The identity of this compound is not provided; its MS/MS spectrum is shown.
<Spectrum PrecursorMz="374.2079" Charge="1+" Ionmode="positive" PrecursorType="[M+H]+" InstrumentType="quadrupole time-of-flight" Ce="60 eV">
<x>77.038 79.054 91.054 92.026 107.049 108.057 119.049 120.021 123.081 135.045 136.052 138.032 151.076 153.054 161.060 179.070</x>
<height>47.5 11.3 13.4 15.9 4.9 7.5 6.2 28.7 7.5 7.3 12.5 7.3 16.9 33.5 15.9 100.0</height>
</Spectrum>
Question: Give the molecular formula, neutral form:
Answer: C20H27N3O4
Question: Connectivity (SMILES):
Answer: CCn1nccc1C1OCCC1CNCc1cc(OC)c2c(c1)OCCO2
